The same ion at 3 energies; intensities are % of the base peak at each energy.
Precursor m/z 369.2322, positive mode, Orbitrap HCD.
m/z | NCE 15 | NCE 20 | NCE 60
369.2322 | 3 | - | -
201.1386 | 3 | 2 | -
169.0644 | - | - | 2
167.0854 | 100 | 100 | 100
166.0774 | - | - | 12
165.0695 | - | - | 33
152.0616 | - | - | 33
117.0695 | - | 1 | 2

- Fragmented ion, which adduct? [M+H]+
- Peak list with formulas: 167.0854 C13H11+; 166.0774 C13H10+; 165.0695 C13H9+
- what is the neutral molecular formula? C26H28N2
- Give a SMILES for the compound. C(=Cc1ccccc1)CN1CCN(C(c2ccccc2)c2ccccc2)CC1
- Annotated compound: cinnarizine
